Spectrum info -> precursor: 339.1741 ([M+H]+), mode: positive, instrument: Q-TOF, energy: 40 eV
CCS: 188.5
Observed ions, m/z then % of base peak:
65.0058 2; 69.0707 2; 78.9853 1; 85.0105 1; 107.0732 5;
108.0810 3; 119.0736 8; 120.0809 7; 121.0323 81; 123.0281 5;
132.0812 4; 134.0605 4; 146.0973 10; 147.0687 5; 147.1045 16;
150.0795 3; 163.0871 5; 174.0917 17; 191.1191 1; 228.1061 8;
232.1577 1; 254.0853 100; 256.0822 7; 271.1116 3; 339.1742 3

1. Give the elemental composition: C17H26N2O3S
2. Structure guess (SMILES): c1(NCCCS(C)(=O)=O)ccc(C(=O)NC2CCCC2)cc1C
3. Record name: N-cyclopentyl-4-[(3-methanesulfonylpropyl)amino]-3-methylbenzamide
